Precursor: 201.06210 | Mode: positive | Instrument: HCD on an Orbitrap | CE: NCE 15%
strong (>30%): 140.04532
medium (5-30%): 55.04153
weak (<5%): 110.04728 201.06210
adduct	[M+H]+
formula	C6H8N4O4
fragments	140.04532 C5H6N3O2+
smiles	Cn1c([N+](=O)[O-])cnc1COC(N)=O
name	ronidazole
